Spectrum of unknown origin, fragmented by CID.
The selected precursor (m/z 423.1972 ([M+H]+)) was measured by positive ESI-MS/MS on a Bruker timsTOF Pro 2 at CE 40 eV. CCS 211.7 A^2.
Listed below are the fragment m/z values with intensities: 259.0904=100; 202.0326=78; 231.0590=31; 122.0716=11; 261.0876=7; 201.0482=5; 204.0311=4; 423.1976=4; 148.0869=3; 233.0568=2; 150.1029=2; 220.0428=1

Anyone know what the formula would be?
C22H26N6OS
Proposed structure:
c1cccc(Cc2nc(C(=O)NCCCN3CCN(c4ncccn4)CC3)cs2)c1
